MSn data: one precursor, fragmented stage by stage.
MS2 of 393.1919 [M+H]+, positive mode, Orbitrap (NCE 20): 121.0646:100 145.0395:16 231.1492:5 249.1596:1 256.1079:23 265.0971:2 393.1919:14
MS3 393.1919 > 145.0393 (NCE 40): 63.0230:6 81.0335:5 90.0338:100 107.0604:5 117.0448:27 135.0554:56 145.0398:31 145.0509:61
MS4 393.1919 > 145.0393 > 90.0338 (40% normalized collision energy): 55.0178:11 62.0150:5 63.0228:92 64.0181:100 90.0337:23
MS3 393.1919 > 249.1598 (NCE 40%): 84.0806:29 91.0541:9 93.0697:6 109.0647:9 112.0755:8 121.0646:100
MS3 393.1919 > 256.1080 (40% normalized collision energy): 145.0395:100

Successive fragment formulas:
C22H25N4O3+ -(C14H20N2O2)-> C8H5N2O+ -(C2HNO)-> C6H4N+
C22H25N4O3+ -(C8H4N2O)-> C14H21N2O2+
C22H25N4O3+ -(C8H11NO)-> C14H14N3O2+
formula: C22H24N4O3
smiles: COc1ccccc1CNC(=O)C1CCCN(C(=O)c2ccc3[nH]ncc3c2)C1
